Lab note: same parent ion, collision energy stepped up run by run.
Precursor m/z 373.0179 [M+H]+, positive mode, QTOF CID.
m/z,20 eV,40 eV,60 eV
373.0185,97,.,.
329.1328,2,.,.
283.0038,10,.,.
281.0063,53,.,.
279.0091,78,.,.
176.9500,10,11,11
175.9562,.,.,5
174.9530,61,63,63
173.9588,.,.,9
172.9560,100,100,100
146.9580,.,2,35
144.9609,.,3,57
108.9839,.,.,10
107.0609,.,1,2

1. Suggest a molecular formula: C15H14Cl2N2O3S
2. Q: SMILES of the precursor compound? CCS(=O)(=O)Nc1ccc(NC(=O)c2ccc(Cl)cc2Cl)cc1
